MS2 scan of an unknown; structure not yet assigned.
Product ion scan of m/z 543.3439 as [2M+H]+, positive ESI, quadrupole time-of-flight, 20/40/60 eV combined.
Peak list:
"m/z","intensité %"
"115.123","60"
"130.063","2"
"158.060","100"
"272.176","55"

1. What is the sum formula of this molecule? C16H21N3O
2. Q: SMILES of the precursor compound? Cc1[nH]c2ccccc2c1C(=O)N1CCN(C)CC1C
